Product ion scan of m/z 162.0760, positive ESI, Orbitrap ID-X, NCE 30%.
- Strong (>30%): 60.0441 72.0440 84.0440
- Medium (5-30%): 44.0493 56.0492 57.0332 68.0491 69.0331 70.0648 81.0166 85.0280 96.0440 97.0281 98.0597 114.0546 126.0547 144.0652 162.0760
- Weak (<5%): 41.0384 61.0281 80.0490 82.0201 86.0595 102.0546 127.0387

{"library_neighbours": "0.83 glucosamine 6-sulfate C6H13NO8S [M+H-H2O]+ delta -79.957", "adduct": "[M+H-H2O]+", "formula": "C6H13NO5", "fragments": "98.0597 C5H8NO+, 97.0281 C5H5O2+, 85.0280 C4H5O2+, 84.0440 C4H6NO+, 72.0440 C3H6NO+, 69.0331 C4H5O+, 60.0441 C2H6NO+, 44.0493 C2H6N+", "class": "Carbohydrates and carbohydrate conjugates", "groups": "aldehyde, alcohol, primary amine", "smiles": "NC(C=O)C(O)C(O)C(O)CO", "name": "2-Amino-2-deoxymannose"}
